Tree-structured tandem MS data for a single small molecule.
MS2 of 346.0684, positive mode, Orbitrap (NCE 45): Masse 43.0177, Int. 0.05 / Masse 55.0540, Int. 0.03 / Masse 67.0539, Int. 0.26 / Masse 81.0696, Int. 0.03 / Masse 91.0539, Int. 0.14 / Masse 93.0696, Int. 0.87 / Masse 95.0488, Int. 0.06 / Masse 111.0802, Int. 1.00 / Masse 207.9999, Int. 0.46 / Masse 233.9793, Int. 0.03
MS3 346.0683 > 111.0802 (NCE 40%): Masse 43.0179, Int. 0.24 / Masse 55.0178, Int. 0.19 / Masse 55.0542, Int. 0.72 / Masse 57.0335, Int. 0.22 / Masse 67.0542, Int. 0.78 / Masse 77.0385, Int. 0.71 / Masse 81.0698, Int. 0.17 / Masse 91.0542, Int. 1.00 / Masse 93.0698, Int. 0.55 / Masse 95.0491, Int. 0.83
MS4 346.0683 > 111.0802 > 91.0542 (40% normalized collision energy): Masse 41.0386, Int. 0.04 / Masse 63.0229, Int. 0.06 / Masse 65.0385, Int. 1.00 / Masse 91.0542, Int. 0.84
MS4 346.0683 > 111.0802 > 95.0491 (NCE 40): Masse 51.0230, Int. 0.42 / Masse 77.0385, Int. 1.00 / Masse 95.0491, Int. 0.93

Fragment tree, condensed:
C16H16N3O2S2+ -(C9H5N3OS2)-> C7H11O+ -(H4O)-> C7H7+
C16H16N3O2S2+ -(C9H5N3OS2)-> C7H11O+ -(CH4)-> C6H7O+
Which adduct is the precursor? [M+H]+. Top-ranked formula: C16H15N3O2S2. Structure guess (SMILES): O=C(Nc1nc2ccc3scnc3c2s1)C1OCC2CCCC21.
